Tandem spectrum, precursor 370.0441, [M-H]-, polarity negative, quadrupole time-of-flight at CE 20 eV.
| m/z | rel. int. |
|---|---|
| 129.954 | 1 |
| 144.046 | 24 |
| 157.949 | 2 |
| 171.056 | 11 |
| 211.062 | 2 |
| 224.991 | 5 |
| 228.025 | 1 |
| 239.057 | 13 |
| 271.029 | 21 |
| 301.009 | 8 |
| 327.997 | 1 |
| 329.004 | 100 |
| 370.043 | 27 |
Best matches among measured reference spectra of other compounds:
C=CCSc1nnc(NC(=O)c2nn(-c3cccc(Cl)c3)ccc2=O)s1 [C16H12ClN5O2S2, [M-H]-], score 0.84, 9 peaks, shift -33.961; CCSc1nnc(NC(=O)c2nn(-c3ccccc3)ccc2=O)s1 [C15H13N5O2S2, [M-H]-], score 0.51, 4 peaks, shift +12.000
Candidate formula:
C16H13N5O2S2
Give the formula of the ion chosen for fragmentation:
C16H12N5O2S2-
Enter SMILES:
C=CCSc1nnc(NC(=O)c2nn(-c3ccccc3)ccc2=O)s1
Annotated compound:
4-oxo-1-phenyl-N-[5-(prop-2-en-1-ylsulfanyl)-1,3,4-thiadiazol-2-yl]-1,4-dihydropyridazine-3-carboxamide
